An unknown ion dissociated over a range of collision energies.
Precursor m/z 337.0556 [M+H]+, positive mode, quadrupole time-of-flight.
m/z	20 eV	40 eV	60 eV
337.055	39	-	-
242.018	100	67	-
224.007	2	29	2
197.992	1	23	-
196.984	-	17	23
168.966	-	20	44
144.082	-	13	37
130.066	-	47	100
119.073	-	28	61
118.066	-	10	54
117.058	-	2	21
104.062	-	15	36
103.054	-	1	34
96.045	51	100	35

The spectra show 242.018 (C10H13BrNO+) as the strongest signal at low energy, with 130.066 (C9H8N+) taking its place at high energy.
1. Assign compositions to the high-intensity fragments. 242.018 C10H13BrNO+, 224.007 C10H11BrN+, 197.992 C8H9BrN+, 196.984 C8H8BrN+, 168.966 C7H6Br+, 144.082 C10H10N+, 130.066 C9H8N+, 104.062 C8H8+
2. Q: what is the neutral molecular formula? C15H17BrN2O2
3. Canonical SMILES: O1CCN(Cc2cnoc2C)CC1c1cccc(Br)c1
